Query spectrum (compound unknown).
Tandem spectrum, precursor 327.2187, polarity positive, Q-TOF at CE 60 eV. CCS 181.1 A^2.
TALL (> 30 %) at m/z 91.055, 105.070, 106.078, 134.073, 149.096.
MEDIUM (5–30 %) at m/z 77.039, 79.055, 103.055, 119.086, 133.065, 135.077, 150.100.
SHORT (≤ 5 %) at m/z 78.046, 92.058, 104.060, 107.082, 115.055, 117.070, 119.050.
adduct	[M+H]+
formula	C19H26N4O
groups	methoxy, secondary amine, aniline nitrogen, benzene ring, piperidine
smiles	COc1c(C)cc(CNC2CCCN(c3cccnn3)C2)cc1C
name	N-[(4-methoxy-3,5-dimethylphenyl)methyl]-1-(pyridazin-3-yl)piperidin-3-amine
